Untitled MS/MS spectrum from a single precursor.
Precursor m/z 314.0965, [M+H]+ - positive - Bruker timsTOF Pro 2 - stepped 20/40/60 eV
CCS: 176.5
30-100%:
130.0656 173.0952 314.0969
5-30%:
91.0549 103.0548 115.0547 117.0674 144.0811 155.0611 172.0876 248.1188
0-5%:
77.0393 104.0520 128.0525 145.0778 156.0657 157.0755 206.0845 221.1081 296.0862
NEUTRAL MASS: 313.0885
PRECURSOR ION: C16H16N3O2S+
FRAGMENTS: 172.0876 C10H10N3+, 155.0611 C10H7N2+, 91.0549 C7H7+
DIAGNOSTIC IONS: 77.0393 = phenyl
FORMULA: C16H15N3O2S
RDBE: 11
GROUPS: aniline nitrogen, sulfonamide, benzene ring, pyrazole
SMILES: Cc1ccccc1-c1cc(NS(=O)(=O)c2ccccc2)[nH]n1
